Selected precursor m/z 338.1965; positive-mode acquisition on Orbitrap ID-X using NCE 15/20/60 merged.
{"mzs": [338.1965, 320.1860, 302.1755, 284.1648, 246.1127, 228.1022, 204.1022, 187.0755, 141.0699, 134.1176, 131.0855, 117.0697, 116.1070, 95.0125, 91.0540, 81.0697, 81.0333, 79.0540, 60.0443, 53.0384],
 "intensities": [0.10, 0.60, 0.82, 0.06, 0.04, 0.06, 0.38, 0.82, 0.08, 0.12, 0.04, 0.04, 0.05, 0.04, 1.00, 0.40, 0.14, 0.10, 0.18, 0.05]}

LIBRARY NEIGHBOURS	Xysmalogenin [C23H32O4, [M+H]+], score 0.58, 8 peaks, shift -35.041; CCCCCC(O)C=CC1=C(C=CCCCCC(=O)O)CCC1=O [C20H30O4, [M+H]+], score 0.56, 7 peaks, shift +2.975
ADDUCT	[M+H]+
NEUTRAL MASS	337.1889
FORMULA	C18H27NO5
PRECURSOR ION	C18H28NO5+
DIAGNOSTIC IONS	91.0540 = benzyl/tropylium
SMILES	c1cccc(CC(=O)CC(O)CC(=O)NC(CO)CC(C)(C)O)c1
